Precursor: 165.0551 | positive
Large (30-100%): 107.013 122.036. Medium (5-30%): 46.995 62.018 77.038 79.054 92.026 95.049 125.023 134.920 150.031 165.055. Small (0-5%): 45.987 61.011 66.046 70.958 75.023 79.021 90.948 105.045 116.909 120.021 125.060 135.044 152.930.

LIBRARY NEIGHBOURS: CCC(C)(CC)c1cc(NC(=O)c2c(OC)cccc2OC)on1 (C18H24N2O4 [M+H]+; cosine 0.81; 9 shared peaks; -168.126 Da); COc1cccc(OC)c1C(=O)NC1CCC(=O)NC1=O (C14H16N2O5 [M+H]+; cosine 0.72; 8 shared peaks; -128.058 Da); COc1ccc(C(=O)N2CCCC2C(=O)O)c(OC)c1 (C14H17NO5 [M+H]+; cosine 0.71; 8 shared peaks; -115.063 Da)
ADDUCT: [M+H-H2O]+
FORMULA: C9H10O4
DIAGNOSTIC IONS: 135.044 = methylenedioxybenzyl or methoxybenzoyl, 77.038 = phenyl
CLASS: Benzoic acids and derivatives
NP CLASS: Shikimates and Phenylpropanoids / Phenolic acids (C6-C1)
NAME: 2,6-DIMETHOXYBENZOIC ACID
SMILES: COc1cccc(OC)c1C(=O)O
REPORTED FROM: Molineria capitulata, Curculigo orchioides
INSTRUMENT: Orbitrap ID-X
COLLISION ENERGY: NCE 45%
